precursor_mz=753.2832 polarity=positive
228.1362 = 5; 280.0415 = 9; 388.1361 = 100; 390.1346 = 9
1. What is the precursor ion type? [2M+Na]+
2. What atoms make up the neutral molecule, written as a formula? C19H24FNO3S
3. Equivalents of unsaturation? 8
4. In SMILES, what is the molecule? CC(CC(=O)N1CC2(CCC2)C1C1CC1)S(=O)(=O)c1ccc(F)cc1
5. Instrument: Bruker timsTOF Pro 2
6. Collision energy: 20/40/60 eV combined
7. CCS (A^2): 273.0
